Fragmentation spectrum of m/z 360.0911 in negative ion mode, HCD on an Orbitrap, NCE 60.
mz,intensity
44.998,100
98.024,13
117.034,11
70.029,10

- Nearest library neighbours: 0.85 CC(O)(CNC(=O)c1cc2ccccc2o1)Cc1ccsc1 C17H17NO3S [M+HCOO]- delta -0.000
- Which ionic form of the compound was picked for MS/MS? [M+HCOO]-
- Anyone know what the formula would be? C17H17NO3S
- Give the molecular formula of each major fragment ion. 117.034 C8H5O-; 98.024 C4H4NO2-
- RDBE: 10
- Connectivity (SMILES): c1(CC(=O)NCC(C)(O)c2cc3ccccc3o2)ccsc1
